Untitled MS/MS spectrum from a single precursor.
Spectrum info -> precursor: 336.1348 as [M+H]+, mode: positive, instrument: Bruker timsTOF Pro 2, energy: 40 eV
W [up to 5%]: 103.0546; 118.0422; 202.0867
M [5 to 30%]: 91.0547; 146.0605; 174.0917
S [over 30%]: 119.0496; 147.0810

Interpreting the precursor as [M+H]+ gives M = 336.1348 - 1.0073, i.e. 335.1275 Da.
Of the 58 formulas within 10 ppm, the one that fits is C19H17N3O3 (+1.6 ppm, RDBE 13).
Diagnostic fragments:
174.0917 C11H12NO+, loss of C8H6N2O2
146.0605 C9H8NO+, loss of C10H10N2O2
119.0496 C8H7O+, loss of C11H11N3O2
91.0547 C7H7+, loss of C12H11N3O3
Assigned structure CCOc1ccc(-c2nc(Cn3ccc(C)c(C#N)c3=O)co2)cc1; molecular formula C19H17N3O3.
